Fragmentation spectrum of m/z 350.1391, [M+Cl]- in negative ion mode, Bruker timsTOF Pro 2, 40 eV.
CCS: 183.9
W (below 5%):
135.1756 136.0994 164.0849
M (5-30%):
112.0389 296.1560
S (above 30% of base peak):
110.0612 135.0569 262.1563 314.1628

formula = C16H21N5O2
precursor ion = C16H21ClN5O2-
fragments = 314.1628 C16H20N5O2-; 136.0994 C8H12N2-; 135.0569 C7H7N2O-; 110.0612 C6H8NO-
neutral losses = ClH (hydrogen chloride) to 314.1628
smiles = Cc1ccc(C(=O)NCC2CC(c3nncn3C)CC2O)cn1
